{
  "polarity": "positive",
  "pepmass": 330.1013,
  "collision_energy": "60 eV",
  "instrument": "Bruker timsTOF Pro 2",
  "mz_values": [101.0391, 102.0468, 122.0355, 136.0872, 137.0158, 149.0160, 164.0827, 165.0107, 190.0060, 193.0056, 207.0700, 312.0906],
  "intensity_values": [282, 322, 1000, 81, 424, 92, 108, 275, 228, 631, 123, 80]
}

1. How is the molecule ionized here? [M+H]+
2. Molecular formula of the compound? C17H16ClN3O2
3. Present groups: amide, benzene ring, furan, pyrazole, aryl chloride
4. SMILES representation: Cc1c(C(=O)Nc2cc3n(n2)CCCC3)oc2c(Cl)cccc12
